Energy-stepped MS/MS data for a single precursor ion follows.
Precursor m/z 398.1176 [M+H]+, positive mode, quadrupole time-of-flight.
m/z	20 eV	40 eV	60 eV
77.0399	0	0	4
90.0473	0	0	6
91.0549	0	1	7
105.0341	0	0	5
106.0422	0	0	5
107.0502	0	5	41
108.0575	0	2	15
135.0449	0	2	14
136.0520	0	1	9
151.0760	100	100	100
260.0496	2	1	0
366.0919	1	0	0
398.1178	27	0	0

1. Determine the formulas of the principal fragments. 151.0760 C9H11O2+, 135.0449 C8H7O2+, 107.0502 C7H7O+
2. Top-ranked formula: C20H19N3O4S
3. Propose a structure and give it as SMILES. COc1ccc(CNc2nc(-c3ccc4c(c3)NC(=O)CO4)cs2)cc1OC
